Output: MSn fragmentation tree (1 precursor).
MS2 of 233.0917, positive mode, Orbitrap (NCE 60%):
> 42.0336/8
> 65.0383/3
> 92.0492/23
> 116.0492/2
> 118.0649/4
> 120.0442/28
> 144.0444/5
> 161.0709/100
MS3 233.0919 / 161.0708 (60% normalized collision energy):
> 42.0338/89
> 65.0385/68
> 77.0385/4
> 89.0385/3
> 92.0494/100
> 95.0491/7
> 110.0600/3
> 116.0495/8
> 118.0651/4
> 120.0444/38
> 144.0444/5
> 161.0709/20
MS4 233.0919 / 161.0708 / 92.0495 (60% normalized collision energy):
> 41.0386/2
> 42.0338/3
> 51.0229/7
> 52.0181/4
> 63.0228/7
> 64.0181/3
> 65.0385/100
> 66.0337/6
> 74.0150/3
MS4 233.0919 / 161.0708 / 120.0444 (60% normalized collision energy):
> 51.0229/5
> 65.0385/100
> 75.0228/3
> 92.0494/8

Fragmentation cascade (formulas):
C12H13N2O3+, minus C3H4O2 gives C9H9N2O+, minus C2H3N gives C7H6NO+
Identify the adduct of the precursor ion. [M+H]+
Candidate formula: C12H12N2O3
Proposed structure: Cc1nc2ccccc2c(=O)n1C(C)C(=O)O
